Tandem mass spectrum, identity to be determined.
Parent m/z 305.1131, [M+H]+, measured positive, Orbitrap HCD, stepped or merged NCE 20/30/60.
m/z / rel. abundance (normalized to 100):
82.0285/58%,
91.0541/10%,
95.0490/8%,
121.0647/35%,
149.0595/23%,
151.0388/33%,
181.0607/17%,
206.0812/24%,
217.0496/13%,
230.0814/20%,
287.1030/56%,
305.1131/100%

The [M+H]+ assignment implies a neutral mass of 305.1131 - 1.0073 = 304.1058 Da.
22 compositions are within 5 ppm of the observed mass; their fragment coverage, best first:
C15H16N2O5 -0.3 ppm, 100%
C13H18F2N2O2S +0.4 ppm, 100%
C10H17ClN6O3 +2.5 ppm, 81%
Equal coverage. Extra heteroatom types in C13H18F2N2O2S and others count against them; C15H16N2O5 stands (-0.3 ppm, RDBE 9).
Which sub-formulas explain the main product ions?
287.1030 C15H15N2O4+, loss of water (H2O)
151.0388 C8H7O3+, loss of C7H10N2O2
149.0595 C9H9O2+, loss of C6H8N2O3
121.0647 C8H9O+, loss of C7H8N2O4
91.0541 C7H7+, loss of C8H10N2O5
Observed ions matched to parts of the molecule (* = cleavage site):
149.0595 *c1cc(OC)ccc1C(C)=O
121.0647 *c1ccc(C(C)=O)c(*)c1
It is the C15H16N2O5 compound drawn as COc1ccc(C(C)=O)c(Oc2cc(=O)n(C)c(=O)n2C)c1.
